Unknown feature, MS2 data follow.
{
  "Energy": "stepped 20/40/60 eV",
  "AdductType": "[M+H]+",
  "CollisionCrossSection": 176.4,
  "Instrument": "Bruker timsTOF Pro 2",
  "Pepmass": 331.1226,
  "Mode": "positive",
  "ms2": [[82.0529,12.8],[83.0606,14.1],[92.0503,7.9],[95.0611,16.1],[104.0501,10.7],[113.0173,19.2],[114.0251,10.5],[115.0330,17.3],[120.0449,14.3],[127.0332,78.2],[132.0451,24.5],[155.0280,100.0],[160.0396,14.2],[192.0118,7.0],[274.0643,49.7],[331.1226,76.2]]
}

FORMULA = C16H18N4O2S
GROUPS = amide, thioether, benzene ring, imidazole
NAME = N-cyclopropyl-3-{2-[(1-methyl-1H-imidazol-2-yl)sulfanyl]acetamido}benzamide
SMILES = Cn1ccnc1SCC(=O)Nc1cccc(C(=O)NC2CC2)c1
